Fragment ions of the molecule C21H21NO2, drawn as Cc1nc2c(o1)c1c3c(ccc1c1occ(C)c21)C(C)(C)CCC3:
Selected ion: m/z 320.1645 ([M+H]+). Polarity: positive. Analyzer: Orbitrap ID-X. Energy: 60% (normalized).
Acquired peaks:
304.1332 100 C20H18NO2+
290.1175 75 C19H16NO2+
320.1644 58 C21H22NO2+
305.1408 38 C20H19NO2+
277.1104 12 C18H15NO2+
264.1139 10
250.0986 8
276.1013 8 C18H14NO2+
236.0827 7
262.1225 6 C18H16NO+
